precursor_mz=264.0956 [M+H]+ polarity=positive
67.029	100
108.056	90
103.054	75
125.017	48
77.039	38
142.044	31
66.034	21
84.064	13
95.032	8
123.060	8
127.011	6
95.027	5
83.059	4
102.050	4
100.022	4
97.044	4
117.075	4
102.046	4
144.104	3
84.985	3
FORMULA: C13H14FN3S
SMILES: n1c(N)cc(C)nc1SC(C)c1ccc(F)cc1
NAME: 2-{[1-(4-fluorophenyl)ethyl]sulfanyl}-6-methylpyrimidin-4-amine
INSTRUMENT: Bruker timsTOF Pro 2
COLLISION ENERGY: 60 eV
CCS: 156.4
